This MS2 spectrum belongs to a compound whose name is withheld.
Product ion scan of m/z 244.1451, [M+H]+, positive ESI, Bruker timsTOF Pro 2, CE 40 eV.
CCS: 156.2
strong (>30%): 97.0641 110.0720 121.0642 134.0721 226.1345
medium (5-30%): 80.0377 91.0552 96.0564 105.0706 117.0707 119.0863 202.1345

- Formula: C14H17N3O
- Functional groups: amide; benzene ring; pyrazole
- In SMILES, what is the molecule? CC(=O)Nc1cc(CCc2ccccc2C)n[nH]1
